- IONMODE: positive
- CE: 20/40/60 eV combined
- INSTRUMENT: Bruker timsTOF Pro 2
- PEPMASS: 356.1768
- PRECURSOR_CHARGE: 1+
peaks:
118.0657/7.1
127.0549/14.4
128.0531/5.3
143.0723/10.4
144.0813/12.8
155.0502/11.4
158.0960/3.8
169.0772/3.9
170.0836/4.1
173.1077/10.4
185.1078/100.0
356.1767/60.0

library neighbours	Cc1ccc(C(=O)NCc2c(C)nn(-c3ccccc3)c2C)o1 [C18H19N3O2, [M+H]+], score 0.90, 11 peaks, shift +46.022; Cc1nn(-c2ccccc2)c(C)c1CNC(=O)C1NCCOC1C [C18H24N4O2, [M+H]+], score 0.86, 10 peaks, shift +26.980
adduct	[M+H]+
neutral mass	355.1685
formula	C23H21N3O
precursor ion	C23H22N3O+
fragments	185.1078 C12H13N2+; 155.0502 C11H7O+; 144.0813 C10H10N+; 143.0723 C10H9N+; 127.0549 C10H7+
smiles	Cc1nn(-c2ccccc2)c(C)c1CNC(=O)c1cccc2ccccc12
